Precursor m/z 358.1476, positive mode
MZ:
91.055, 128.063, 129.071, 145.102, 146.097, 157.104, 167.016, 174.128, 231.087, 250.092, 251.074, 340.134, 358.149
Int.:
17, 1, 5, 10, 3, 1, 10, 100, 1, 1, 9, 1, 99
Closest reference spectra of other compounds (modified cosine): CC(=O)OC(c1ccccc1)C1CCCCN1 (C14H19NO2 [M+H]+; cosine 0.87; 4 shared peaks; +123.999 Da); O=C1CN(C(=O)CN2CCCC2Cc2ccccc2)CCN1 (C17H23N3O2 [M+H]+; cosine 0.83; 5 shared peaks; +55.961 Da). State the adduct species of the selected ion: [M+H]+. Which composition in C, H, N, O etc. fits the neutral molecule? C20H23NO3S. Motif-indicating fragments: 91.055 = benzyl/tropylium. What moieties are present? amide; alcohol; benzene ring; thiophene. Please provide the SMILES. O=C(c1cc2c(s1)CCOC2)N(Cc1ccccc1)CC1(CO)CC1. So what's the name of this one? N-benzyl-N-{[1-(hydroxymethyl)cyclopropyl]methyl}-4H,6H,7H-thieno[3,2-c]pyran-2-carboxamide. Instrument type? Bruker timsTOF Pro 2. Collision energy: 20 eV. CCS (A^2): 191.9.
